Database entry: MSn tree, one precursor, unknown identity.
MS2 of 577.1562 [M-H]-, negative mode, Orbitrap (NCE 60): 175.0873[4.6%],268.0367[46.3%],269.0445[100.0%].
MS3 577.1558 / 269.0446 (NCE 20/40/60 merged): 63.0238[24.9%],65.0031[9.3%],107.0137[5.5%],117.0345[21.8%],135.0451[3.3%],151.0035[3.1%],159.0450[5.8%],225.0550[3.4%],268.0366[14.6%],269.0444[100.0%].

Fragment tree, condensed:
C27H29O14-, minus C12H20O9 gives C15H9O5-
formula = C27H30O14
class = Flavonoid glycosides
np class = Shikimates and Phenylpropanoids > Flavonoids
name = Rhoifolin
smiles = C(O)C1OC(Oc2cc(O)c3c(=O)cc(-c4ccc(O)cc4)oc3c2)C(OC2OC(C)C(O)C(O)C2O)C(O)C1O
